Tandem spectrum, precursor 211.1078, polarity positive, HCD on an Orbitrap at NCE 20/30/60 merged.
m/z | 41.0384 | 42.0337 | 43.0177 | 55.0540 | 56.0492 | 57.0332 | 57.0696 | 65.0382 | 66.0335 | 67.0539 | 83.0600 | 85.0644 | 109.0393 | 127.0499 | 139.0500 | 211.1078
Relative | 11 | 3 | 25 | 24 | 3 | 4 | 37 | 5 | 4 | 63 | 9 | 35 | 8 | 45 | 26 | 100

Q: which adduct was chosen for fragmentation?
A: [M+H]+
Q: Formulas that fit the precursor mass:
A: C10H14N2O3 (+0.4 ppm), C8H16F2N2S (+1.4 ppm), C5H15ClN6O (+4.5 ppm)
Q: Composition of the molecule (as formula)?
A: C10H14N2O3
Q: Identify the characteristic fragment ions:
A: 57.0696 = butyl cation
Q: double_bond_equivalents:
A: 5
Q: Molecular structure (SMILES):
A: Cc1c(C(=O)O)cnn1C1CCOCC1
